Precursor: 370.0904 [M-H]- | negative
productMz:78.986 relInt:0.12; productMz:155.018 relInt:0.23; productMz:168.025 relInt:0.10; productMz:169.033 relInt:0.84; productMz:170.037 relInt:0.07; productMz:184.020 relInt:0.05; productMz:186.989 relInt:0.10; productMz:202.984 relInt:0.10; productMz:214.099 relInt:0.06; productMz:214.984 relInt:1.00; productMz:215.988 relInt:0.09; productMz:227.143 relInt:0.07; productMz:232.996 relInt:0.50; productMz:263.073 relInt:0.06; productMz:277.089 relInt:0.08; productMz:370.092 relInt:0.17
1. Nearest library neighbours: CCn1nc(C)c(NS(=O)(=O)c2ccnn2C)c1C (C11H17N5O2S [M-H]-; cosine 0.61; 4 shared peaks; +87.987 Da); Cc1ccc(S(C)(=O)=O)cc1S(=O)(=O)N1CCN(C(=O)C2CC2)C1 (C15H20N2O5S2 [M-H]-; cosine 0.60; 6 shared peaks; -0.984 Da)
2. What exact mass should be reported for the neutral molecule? 371.0973
3. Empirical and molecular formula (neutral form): C15H21N3O4S2
4. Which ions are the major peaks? 232.996 C8H9O4S2-, 214.984 C8H7O3S2-, 202.984 C7H7O3S2-, 186.989 C7H7O2S2-, 169.033 C8H9O2S-, 168.025 C6H6N3OS-, 155.018 C7H7O2S-, 78.986 CH3O2S-
5. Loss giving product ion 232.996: C7H11N3
6. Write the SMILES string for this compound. CCn1nc(C)c(NS(=O)(=O)c2cc(S(C)(=O)=O)ccc2C)c1C
7. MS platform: Bruker timsTOF Pro 2
8. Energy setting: 40 eV
9. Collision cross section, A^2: 178.8
